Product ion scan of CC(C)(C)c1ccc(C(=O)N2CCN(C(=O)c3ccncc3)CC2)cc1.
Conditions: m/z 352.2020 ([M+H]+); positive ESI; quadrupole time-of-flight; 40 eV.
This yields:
{"msms": [[80.0503, 6, "C5H6N+"], [146.0734, 7, "C8H8N3+"], [161.0966, 100, "C11H13O+"], [230.1555, 7, "C15H20NO+"], [336.1715, 7, "C20H22N3O2+"], [352.2029, 39, "C21H26N3O2+"]]}
Collision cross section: 199.0
